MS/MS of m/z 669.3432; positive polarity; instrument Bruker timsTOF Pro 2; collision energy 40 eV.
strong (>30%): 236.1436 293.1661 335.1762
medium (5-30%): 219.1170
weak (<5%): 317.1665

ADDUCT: [2M+H]+
FORMULA: C21H22N2O2
RDBE: 12
SMILES: CC(=O)NCC(=O)NCC1CC2c3ccccc3C1c1ccccc12
